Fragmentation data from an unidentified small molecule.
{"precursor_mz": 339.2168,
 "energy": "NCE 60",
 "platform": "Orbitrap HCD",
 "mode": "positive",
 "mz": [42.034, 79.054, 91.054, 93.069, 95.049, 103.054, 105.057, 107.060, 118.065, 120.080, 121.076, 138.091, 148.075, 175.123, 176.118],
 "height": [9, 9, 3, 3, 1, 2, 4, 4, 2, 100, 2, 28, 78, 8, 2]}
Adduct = [M+H]+
Formula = C20H26N4O
Smiles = CN(C)c1cccc(C(=O)NCC2CCN(c3ccccn3)CC2)c1
